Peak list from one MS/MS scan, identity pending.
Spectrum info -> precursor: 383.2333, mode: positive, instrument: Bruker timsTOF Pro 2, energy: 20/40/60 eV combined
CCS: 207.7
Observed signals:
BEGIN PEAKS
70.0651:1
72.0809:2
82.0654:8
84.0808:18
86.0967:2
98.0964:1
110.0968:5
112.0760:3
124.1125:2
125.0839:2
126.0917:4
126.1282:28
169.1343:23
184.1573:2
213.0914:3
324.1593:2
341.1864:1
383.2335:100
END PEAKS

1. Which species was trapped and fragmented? [M+H]+
2. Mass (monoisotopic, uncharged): 382.2256
3. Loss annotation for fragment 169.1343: C14H14O2
4. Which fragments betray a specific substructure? 84.0808 = tetrahydropyridinium (piperidine type)
5. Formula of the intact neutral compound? C23H30N2O3
6. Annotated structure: Cc1ccc(Oc2ccc(OCC(=O)NC3CCN(C(C)C)CC3)cc2)cc1
